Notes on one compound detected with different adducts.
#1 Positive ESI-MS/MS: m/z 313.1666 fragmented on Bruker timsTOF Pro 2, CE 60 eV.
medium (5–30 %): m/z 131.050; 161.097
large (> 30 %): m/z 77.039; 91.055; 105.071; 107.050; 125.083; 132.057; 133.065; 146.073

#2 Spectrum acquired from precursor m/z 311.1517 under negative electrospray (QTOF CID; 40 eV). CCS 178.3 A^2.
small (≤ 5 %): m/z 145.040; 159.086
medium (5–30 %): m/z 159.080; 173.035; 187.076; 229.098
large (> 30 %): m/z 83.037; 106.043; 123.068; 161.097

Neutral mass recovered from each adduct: 312.1593 from 313.1666 as [M+H]+, 312.1590 from 311.1517 as [M-H]-.
{"formula": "C17H20N4O2", "fragments": "from the [M+H]+ precursor, 133.065 C9H9O+, 125.083 C5H9N4+, 107.050 C7H7O+, 105.071 C8H9+, 91.055 C7H7+", "smiles": "CC1(C)CC(C(=O)Nc2nncn2C2CC2)c2ccccc2O1"}
